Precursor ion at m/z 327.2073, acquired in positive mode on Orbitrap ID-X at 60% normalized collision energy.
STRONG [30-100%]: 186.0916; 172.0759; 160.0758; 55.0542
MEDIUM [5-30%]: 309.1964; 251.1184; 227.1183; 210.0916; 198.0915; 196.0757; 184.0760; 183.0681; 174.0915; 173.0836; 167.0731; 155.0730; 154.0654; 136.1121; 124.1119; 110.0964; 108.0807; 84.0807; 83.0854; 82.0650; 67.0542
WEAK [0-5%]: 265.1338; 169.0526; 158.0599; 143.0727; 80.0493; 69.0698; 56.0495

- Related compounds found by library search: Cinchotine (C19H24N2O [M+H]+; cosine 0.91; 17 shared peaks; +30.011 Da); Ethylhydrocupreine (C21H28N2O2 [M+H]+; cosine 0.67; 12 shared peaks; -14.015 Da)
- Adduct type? [M+H]+
- Neutral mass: 326.1994
- Formula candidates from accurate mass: C20H26N2O2 (+1.8 ppm), C10H24F2N8O2 (+3.1 ppm), C19H31ClO2 (-3.8 ppm); 14 CHNOPSFCl formulas within 5 ppm
- Formula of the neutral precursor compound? C20H26N2O2
- What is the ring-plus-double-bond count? 9
- Biosynthetic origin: Alkaloids / Tryptophan alkaloids
- Propose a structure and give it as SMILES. CCC1CN2CCC1CC2C(O)c1ccnc2ccc(OC)cc12
